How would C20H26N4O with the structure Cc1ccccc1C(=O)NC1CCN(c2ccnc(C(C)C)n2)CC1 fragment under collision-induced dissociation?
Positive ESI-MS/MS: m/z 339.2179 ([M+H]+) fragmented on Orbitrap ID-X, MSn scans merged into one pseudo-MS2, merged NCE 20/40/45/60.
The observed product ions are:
339.219 = 0.04 <C20H27N4O+> | 204.150 = 0.17 <C12H18N3+>
176.118 = 0.02 <C10H14N3+> | 150.103 = 0.18 <C8H12N3+>
138.102 = 0.03 <C7H12N3+> | 119.049 = 0.20 <C8H7O+>
109.065 = 0.05 | 91.054 = 1.00 <C7H7+>
81.045 = 0.03 <C4H5N2+> | 79.029 = 0.03 <C4H3N2+>
65.039 = 0.43 <C5H5+> | 63.023 = 0.06 <C5H3+>
54.034 = 0.06 <C3H4N+> | 51.023 = 0.05 <C4H3+>
41.039 = 0.03 <C3H5+>
